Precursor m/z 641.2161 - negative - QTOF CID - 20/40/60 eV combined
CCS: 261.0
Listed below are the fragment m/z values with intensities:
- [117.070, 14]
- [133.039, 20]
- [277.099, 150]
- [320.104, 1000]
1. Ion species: [2M-H]-
2. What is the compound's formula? C18H15N3O3
3. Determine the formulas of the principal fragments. 320.104 C18H14N3O3-
4. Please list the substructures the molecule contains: amide; benzene ring
5. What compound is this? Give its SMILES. O=C(Nc1ccc(-c2noc(=O)[nH]2)cc1)C1CC1c1ccccc1
